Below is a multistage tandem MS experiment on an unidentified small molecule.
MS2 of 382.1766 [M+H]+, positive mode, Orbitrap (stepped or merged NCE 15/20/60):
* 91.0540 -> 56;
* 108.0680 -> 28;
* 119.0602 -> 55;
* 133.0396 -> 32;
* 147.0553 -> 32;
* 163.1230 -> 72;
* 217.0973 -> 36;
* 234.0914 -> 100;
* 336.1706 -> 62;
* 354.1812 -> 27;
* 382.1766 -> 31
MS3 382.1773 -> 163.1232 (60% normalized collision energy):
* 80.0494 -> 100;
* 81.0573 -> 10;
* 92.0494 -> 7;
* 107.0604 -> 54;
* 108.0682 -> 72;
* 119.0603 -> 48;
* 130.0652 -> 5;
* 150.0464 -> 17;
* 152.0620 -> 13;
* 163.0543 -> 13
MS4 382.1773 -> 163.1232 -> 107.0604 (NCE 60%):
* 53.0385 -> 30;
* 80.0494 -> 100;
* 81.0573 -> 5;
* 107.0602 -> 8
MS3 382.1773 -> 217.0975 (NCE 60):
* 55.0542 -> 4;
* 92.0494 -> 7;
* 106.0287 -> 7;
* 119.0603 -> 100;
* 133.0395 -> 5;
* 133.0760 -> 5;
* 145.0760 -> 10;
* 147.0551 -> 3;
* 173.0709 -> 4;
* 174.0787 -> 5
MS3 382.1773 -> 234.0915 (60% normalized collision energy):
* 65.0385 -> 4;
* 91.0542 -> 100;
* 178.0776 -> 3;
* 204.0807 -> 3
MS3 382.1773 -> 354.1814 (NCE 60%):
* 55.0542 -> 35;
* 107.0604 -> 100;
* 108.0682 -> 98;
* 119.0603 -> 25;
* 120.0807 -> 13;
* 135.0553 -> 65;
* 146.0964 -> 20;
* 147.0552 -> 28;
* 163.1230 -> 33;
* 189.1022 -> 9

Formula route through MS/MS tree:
C21H24N3O4+ -(C11H9NO4)-> C10H15N2+ -(C4H8)-> C6H7N2+
C21H24N3O4+ -(C9H11NO2)-> C12H13N2O2+
C21H24N3O4+ -(CO)-> C20H24N3O3+
formula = C21H23N3O4
smiles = CC(C)C1C(=O)Nc2ccccc2N1C(=O)NC(Cc1ccccc1)C(=O)O
